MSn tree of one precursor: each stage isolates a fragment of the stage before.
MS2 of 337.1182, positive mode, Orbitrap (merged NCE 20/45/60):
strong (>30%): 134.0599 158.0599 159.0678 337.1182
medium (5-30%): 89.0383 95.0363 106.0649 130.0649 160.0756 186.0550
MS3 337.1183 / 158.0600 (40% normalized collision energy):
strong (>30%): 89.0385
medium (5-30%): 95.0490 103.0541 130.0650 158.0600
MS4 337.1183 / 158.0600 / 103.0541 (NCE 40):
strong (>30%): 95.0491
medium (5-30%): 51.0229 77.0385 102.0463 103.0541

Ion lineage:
C19H17N2O4+, minus C9H9NO3 gives C10H8NO+, minus C2HNO gives C8H7+
adduct: [M+H]+
formula: C19H16N2O4
smiles: Cn1c(=O)cc(C(=O)Nc2ccc3c(c2)OCCO3)c2ccccc21
name: CeMMEC13
